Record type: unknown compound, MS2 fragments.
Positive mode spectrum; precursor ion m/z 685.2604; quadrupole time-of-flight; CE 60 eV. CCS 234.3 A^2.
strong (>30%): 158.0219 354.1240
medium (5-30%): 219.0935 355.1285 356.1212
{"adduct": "[2M+Na]+", "formula": "C17H21N3O2S", "smiles": "Cc1nc2c(s1)CCCC2CN(C)C(=O)Cn1ccccc1=O"}
